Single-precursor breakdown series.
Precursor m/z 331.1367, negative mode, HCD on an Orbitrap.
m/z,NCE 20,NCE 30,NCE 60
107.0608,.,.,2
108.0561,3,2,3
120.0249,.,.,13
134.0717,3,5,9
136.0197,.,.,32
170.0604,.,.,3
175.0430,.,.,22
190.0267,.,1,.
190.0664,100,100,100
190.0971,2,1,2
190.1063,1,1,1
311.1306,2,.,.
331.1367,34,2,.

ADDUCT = [M-H]-
FRAGMENTS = 120.0249 C7H3FN-
FORMULA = C17H18F2N4O
SMILES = c1(F)cc(F)ccc1NC(=O)C1CCCN(c2ccc(C)nn2)C1
